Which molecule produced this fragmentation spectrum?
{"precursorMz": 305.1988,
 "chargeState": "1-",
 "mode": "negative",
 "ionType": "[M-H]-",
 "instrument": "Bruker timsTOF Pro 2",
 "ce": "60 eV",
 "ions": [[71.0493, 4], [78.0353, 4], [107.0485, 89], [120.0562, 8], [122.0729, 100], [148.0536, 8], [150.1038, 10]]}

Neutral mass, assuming [M-H]-: 305.1988 + 1.0073 = 306.2061 Da.
11 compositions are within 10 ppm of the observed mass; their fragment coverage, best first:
C16H26N4O2 +1.6 ppm, 100%
C9H26N10S -0.6 ppm, 96%
C14H25F3N4 +9.6 ppm, 93%
The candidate C16H26N4O2 wins on explained fragment intensity; error +1.6 ppm, RDBE 6.
Main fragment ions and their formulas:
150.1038 C8H12N3-, loss of C8H13NO2
148.0536 C7H6N3O-, loss of C9H19NO
122.0729 C6H8N3-, loss of C10H17NO2
120.0562 C6H6N3-, loss of C10H19NO2
107.0485 C7H7O-, loss of C9H18N4O
Bond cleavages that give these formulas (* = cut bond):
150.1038 *Nc1cc(C2CCC2)nn1C
Answer: C16H26N4O2, CCC1(C)CN(C(=O)Nc2cc(C3CCC3)nn2C)CCO1
